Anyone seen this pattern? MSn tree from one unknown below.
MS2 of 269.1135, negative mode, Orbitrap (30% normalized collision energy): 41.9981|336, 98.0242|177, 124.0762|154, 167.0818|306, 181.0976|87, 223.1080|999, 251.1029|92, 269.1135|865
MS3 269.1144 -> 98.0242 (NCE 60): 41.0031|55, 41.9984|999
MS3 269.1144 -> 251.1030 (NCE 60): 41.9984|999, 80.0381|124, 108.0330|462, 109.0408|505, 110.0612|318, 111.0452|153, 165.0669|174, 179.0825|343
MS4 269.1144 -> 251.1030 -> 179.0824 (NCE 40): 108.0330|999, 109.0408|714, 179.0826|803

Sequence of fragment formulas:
C12H17N2O5- -(C8H13NO3)-> C4H4NO2-
C12H17N2O5- -(H2O)-> C12H15N2O4- -(C3H4O2)-> C9H11N2O2-
- which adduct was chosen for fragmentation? [M-H]-
- Composition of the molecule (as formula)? C12H18N2O5
- Propose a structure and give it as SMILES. N(CC(C)(O)C(=O)O)C(=O)c1c(C)noc1C(C)C
